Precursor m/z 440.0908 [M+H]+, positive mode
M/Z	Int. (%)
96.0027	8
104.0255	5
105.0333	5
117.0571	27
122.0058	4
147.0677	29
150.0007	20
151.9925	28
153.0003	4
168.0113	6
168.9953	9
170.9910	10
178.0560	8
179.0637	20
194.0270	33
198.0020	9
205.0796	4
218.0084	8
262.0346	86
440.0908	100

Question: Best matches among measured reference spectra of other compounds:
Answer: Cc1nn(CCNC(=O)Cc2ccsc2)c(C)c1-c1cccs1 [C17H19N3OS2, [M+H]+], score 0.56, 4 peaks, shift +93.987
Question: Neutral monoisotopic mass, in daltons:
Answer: 439.0836
Question: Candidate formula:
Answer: C19H19F2N3O3S2
Question: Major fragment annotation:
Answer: 262.0346 C10H10F2NO3S+, 194.0270 C9H8NO2S+, 179.0637 C9H11N2S+, 170.9910 C7H4FO2S+, 168.9953 C7H5O3S+, 150.0007 C7H4NOS+, 147.0677 C9H9NO+, 117.0571 C8H7N+
Question: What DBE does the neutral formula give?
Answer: 11
Question: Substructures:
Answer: amide; sulfone; benzene ring; thiophene; pyrazole
Question: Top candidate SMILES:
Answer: Cc1nn(CCNC(=O)c2ccccc2S(=O)(=O)C(F)F)c(C)c1-c1ccsc1
Question: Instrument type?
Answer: Orbitrap ID-X, MSn scans merged into one pseudo-MS2
Question: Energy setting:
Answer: merged NCE 20/40/45/60
